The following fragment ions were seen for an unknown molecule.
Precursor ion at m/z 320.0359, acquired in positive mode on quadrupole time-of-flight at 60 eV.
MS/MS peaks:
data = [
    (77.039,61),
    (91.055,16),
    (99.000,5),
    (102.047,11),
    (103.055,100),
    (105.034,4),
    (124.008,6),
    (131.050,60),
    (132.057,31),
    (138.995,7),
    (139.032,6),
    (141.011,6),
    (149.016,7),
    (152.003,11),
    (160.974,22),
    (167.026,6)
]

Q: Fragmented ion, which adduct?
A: [M+H]+
Q: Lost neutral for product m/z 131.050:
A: C3H8ClNO4S
Q: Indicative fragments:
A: 91.055 = benzyl/tropylium, 77.039 = phenyl
Q: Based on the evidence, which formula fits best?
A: C12H14ClNO5S
Q: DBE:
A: 6
Q: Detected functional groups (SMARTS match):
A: carboxylic acid; sulfonamide; benzene ring; aryl chloride
Q: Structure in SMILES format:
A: CC1Cc2cc(S(=O)(=O)N(C)CC(=O)O)cc(Cl)c2O1
